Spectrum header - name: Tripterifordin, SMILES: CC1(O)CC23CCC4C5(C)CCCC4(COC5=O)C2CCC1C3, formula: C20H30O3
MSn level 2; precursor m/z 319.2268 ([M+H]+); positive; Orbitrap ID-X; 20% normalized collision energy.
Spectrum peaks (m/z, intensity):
strong (>30%): 227.179 255.210 301.216
medium (5-30%): 131.085 273.185 273.221 283.205 319.226
weak (<5%): 95.085 213.163 255.176
